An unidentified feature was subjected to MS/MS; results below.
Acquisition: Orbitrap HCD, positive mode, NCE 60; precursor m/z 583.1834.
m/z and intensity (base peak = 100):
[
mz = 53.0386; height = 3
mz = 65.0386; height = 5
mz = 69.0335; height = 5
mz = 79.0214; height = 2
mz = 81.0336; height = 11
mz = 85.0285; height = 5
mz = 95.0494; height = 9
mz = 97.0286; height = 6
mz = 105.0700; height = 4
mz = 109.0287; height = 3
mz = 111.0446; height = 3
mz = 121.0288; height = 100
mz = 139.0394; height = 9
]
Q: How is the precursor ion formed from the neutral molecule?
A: [M+H-H2O]+
Q: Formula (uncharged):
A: C30H32O13
Q: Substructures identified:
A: ester, phenol, alcohol, glycoside, benzene ring
Q: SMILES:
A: CC12CC3(O)OC(O1)C1(COC(=O)c4ccccc4)C3CC21OC1OC(COC(=O)c2ccc(O)cc2)C(O)C(O)C1O
Q: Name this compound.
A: mudanpioside C
Q: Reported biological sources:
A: Paeonia suffruticosa, Paeonia lactiflora
